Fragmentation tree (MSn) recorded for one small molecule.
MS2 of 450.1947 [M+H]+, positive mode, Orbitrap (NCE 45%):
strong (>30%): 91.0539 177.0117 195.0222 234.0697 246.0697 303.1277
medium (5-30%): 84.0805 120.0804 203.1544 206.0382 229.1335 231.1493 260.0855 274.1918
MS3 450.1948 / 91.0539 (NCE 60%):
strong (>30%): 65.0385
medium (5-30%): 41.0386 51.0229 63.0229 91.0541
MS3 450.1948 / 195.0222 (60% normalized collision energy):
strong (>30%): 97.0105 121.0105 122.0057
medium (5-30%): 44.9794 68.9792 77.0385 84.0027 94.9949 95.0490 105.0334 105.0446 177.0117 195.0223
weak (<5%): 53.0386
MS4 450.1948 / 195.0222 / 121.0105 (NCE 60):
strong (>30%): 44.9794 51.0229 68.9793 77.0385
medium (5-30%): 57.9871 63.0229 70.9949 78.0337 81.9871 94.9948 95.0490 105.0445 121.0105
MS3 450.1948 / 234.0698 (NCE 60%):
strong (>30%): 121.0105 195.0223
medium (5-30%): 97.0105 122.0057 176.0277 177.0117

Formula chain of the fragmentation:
C24H28N5O2S+, minus C17H21N5O2S gives C7H7+
C24H28N5O2S+, minus C13H16N2O gives C11H12N3OS+
Formula: C24H27N5O2S
Which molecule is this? 1-BENZYL-3-{4-[3-(THIOPHEN-2-YL)-1H-PYRAZOLE-5-CARBONYL]-1,4-DIAZEPAN-1-YL}PYRROLIDIN-2-ONE
Can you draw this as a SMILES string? O=C(c1cc(-c2cccs2)[nH]n1)N1CCCN(C2CCN(Cc3ccccc3)C2=O)CC1
